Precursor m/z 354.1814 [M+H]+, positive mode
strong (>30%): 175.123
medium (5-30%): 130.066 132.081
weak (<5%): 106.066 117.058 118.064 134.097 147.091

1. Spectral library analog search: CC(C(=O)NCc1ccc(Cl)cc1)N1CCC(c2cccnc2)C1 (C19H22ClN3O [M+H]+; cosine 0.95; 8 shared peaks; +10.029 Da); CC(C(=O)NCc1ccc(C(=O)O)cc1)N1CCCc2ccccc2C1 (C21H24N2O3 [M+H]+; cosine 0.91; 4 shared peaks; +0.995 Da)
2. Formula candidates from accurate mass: C20H23N3O3 (+0.5 ppm), C10H24ClF4N7 (+6.6 ppm), C20H23F4N (-7.2 ppm); 46 CHNOPSFCl formulas within 10 ppm
3. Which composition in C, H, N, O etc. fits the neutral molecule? C20H23N3O3
4. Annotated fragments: 175.123 C11H15N2+; 132.081 C9H10N+; 130.066 C9H8N+; 117.058 C8H7N+; 106.066 C7H8N+
5. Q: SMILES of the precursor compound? CC(C(=O)NCc1ccc(C(=O)O)cc1)N1CCC(c2cccnc2)C1
6. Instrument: Bruker timsTOF Pro 2
7. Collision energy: 40 eV
8. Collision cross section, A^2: 195.3
